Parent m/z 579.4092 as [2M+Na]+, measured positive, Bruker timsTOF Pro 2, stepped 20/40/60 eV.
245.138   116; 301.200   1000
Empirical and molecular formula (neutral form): C15H26N4O. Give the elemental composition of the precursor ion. C30H52N8NaO2+. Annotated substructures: amide. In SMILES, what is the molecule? CC(C)(C)n1cc(C(=O)NCC2C(C)(C)C2(C)C)nn1.
